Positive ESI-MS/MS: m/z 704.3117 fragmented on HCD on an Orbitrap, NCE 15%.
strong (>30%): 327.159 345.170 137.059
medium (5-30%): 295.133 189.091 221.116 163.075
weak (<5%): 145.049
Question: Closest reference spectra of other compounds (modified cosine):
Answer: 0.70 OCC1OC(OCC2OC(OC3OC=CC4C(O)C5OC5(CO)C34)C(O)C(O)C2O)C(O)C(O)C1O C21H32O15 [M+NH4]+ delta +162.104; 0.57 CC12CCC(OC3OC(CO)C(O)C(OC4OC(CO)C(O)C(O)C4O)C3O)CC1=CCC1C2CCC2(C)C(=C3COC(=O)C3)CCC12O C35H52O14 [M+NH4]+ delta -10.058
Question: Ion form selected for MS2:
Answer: [M+NH4]+
Question: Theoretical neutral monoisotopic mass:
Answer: 686.2786
Question: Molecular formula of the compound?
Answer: C32H46O16
Question: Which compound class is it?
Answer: Lignan glycosides
Question: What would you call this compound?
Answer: Secoisolariciresinol diglucoside
Question: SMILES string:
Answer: COc1cc(CC(COC2OC(CO)C(O)C(O)C2O)C(COC2OC(CO)C(O)C(O)C2O)Cc2ccc(O)c(OC)c2)ccc1O
